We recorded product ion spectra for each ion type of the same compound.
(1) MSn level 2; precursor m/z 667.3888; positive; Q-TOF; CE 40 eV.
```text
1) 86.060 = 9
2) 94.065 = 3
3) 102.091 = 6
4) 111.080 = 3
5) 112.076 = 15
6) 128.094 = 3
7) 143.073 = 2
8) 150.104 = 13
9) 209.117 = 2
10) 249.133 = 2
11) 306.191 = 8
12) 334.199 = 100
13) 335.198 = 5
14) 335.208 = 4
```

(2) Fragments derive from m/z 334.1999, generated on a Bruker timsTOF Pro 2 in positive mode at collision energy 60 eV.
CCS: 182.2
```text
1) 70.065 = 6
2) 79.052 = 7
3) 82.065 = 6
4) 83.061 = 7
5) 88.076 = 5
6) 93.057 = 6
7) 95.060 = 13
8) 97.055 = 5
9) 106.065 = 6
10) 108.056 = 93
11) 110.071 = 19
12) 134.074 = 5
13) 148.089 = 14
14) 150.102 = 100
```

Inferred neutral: 333.1908 from 667.3888 as [2M+H]+; 333.1926 from 334.1999 as [M+H]+
- What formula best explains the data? C15H23N7O2
- Annotated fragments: from the [M+H]+ precursor, 148.089 C8H10N3+, 110.071 C5H8N3+, 108.056 C5H6N3+, 83.061 C4H7N2+, 82.065 C5H8N+
- Proposed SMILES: CN(CCO)Cc1cn(C2CCCN(c3cnn(C)c3)C2=O)nn1
